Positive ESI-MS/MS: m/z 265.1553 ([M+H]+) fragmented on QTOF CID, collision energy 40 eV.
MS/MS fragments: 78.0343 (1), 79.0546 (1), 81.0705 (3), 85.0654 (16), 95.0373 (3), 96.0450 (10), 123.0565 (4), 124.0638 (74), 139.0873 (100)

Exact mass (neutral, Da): 264.1474
What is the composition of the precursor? C14H21N2O3+
Base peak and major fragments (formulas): 139.0873 C7H11N2O+, 124.0638 C6H8N2O+, 123.0565 C6H7N2O+, 96.0450 C5H6NO+, 85.0654 C5H9O+
Fragment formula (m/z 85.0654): C5H9O+
Proposed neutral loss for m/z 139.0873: C7H10O2
Formula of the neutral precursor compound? C14H20N2O3
Structural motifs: amide; methoxy; pyridine
Annotation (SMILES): n1cccc(OC)c1N(C)C(=O)CC1CCCCO1
